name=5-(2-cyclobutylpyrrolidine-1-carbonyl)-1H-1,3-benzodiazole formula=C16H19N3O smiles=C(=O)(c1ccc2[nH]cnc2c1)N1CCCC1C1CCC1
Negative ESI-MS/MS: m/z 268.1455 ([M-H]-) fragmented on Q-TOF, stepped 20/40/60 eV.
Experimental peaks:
115.030		9
116.038		62
144.033		5
145.041		3
172.051		3
240.114		35
268.145		100
Collision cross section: 179.2
